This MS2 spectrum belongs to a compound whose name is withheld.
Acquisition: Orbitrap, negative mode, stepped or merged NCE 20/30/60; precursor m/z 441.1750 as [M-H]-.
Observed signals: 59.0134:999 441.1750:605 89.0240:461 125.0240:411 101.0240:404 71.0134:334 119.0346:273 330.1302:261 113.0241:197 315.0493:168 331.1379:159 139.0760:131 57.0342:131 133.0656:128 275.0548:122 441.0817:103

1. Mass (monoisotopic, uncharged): 442.1839
2. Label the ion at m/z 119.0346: C4H7O4-
3. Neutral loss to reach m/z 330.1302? C6H7O2
4. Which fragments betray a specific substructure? 113.0241 = hexuronic-acid or hexose ring fragment; 59.0134 = acetate or sugar cross-ring ion
5. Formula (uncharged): C21H30O10
6. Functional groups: carboxylic acid, ketone, alcohol, glycoside
7. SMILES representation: CC(C=CC1(O)C(C)=CC(=O)CC1(C)COC1OC(CO)C(O)C(O)C1O)=CC(=O)O
8. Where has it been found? Persea americana
